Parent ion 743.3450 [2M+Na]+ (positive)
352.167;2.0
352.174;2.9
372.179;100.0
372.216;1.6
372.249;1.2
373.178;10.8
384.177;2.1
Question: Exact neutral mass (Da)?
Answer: 360.1762
Question: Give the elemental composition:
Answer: C19H22F2N4O
Question: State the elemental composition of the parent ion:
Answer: C38H44F4N8NaO2+
Question: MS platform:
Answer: Bruker timsTOF Pro 2
Question: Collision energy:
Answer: 20 eV
Question: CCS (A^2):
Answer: 250.1
